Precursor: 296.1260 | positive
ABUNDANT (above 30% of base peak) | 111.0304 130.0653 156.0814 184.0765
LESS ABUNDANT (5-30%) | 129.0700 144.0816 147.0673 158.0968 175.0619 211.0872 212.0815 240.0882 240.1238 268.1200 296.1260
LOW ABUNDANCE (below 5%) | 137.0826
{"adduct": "[M+H]+", "formula": "C14H13N7O", "rdbe": "12", "groups": "amide; benzene ring", "smiles": "O=C(Nc1nnc[nH]1)c1nnn(-c2ccccc2)c1C1CC1", "instrument": "Bruker timsTOF Pro 2", "collision_energy": "20 eV", "ccs": "171.0"}
